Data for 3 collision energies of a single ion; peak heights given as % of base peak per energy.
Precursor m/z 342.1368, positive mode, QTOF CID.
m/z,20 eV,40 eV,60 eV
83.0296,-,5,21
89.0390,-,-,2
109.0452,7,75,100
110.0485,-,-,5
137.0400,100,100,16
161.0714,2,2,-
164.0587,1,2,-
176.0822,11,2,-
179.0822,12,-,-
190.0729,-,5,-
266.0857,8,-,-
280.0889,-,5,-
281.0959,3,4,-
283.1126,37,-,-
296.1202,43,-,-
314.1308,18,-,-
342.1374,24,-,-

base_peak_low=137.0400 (C8H6FO+); base_peak_high=109.0452 (C7H6F+)
Adduct: [M+H]+
Fragments: 137.0400 C8H6FO+, 109.0452 C7H6F+
Formula: C17H16FN5O2
Smiles: COc1ccc(NC(=O)c2cc(F)ccc2C)cc1-n1nnnc1C
Name: 5-fluoro-N-[4-methoxy-3-(5-methyl-1H-1,2,3,4-tetrazol-1-yl)phenyl]-2-methylbenzamide
